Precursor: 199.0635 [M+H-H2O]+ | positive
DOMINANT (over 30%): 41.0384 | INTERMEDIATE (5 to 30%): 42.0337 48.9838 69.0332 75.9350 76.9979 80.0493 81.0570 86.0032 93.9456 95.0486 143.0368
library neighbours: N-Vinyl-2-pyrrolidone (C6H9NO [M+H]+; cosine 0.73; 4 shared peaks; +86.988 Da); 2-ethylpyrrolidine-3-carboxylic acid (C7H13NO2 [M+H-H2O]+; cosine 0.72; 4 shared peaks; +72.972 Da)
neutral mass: 216.0666
candidate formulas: C9H13ClN2O2 (+1.1 ppm), C8H13N2O3P (+1.9 ppm), C5H14FN2O4P (-3.4 ppm), C6H14ClFN2O3 (-4.2 ppm); 5 CHNOPSFCl formulas within 5 ppm
formula: C9H13ClN2O2
smiles: Cc1nn(CC(C)C(=O)O)c(C)c1Cl
instrument: Orbitrap ID-X
collision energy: NCE 60
